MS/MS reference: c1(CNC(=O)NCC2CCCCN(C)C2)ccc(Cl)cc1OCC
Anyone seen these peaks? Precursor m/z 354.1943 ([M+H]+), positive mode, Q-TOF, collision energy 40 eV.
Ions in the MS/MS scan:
> 124.113 6
> 125.015 3
> 126.128 27
> 141.011 5
> 141.047 3
> 169.042 20
> 169.134 100
